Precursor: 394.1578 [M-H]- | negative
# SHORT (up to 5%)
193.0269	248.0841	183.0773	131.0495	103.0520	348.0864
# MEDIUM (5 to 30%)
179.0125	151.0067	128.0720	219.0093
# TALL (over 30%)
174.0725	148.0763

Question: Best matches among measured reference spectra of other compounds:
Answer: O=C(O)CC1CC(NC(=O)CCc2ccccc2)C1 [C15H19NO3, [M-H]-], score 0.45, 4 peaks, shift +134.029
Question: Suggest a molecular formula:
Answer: C22H22FN3O3
Question: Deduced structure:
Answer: c1(C(C)NC(=O)CCc2ccc(C(=O)O)cc2)ccc(-n2cc(C)cn2)c(F)c1
Question: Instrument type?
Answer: Bruker timsTOF Pro 2
Question: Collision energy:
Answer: 40 eV
Question: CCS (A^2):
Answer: 198.1
